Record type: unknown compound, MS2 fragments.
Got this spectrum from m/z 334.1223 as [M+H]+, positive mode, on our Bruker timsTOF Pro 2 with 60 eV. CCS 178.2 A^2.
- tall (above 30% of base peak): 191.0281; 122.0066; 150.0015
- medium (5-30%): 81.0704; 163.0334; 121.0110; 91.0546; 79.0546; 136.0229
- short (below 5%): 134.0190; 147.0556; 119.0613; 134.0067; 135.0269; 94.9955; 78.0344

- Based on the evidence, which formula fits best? C16H19N3O3S
- What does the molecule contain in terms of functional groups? carboxylic acid; amide; thiophene; pyrazole
- Tentative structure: Cn1cc(C(=O)NC2CCC(C(=O)O)CC2)c(-c2cccs2)n1
